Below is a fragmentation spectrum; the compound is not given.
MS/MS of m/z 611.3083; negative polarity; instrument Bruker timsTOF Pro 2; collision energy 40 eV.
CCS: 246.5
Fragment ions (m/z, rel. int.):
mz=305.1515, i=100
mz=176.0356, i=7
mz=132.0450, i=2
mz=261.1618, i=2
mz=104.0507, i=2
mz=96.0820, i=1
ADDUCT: [2M-H]-
FORMULA: C16H22N2O4
GROUPS: carboxylic acid, methoxy, urea, benzene ring, piperidine
SMILES: COC1CCC(C)N(C(=O)NCc2cccc(C(=O)O)c2)C1
NAME: 3-{[(5-methoxy-2-methylpiperidine-1-carbonyl)amino]methyl}benzoic acid
